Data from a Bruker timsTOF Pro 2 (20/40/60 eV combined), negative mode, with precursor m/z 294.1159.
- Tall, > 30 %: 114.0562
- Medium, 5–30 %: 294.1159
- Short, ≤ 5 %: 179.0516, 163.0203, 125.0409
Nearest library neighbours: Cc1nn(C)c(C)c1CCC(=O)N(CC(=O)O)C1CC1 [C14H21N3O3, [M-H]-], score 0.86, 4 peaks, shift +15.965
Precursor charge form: [M-H]-
What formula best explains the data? C15H18FNO4
Interpreted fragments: 114.0562 C5H8NO2-
Elucidated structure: C1CCC(C(=O)O)N1C(=O)CCc1cccc(OC)c1F
So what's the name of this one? (2S)-1-[3-(2-fluoro-3-methoxyphenyl)propanoyl]pyrrolidine-2-carboxylic acid
